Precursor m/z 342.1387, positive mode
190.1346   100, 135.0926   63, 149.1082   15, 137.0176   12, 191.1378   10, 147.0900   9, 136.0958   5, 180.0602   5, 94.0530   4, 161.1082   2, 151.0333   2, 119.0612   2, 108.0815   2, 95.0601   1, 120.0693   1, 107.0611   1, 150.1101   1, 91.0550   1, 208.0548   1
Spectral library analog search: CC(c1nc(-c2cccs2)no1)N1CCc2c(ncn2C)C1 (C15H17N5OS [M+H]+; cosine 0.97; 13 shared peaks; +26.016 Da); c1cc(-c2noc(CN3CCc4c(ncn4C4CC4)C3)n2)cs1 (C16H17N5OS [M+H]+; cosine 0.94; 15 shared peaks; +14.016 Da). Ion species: [M+H]+. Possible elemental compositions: C9H21ClFN9S (+0.3 ppm), C17H19N5OS (+1.1 ppm), C16H23NO5S (+5.1 ppm), C14H25F2NO2S2 (+5.7 ppm), C14H20ClF4N3 (+9.5 ppm); 54 CHNOPSFCl formulas within 10 ppm. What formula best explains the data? C17H19N5OS. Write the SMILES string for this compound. CC(c1nc(-c2cccs2)no1)N1CCc2c(ncn2C2CC2)C1. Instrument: Bruker timsTOF Pro 2. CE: 40 eV. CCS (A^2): 170.7.
